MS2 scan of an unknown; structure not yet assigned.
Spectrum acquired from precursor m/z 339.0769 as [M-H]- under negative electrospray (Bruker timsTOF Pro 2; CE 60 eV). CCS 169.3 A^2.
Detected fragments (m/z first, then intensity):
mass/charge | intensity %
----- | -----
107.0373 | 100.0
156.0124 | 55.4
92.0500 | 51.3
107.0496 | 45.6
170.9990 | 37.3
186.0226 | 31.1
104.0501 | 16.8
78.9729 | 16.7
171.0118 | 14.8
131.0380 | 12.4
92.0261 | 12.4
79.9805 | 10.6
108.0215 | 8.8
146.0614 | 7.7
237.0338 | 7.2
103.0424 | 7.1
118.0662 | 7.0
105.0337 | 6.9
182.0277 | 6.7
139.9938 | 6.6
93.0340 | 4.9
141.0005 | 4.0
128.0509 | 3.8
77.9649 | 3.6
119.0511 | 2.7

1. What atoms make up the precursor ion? C13H15N4O5S-
2. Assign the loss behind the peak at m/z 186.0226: C6H7N3O2
3. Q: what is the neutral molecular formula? C13H16N4O5S
4. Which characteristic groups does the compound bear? carboxylic acid, methoxy, sulfonamide, benzene ring
5. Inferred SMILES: C(NS(=O)(=O)c1ccc(OC)c(C(=O)O)c1)c1cn(CC)nn1
6. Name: 5-{[(1-ethyl-1H-1,2,3-triazol-4-yl)methyl]sulfamoyl}-2-methoxybenzoic acid
